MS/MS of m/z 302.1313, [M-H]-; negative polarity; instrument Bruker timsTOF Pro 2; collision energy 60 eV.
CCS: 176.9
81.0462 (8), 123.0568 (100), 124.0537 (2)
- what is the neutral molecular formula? C16H18FN3O2
- Elemental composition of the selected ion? C16H17FN3O2-
- Which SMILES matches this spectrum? Cc1ccc(NC(=O)CCn2cnc(C)c(C)c2=O)cc1F
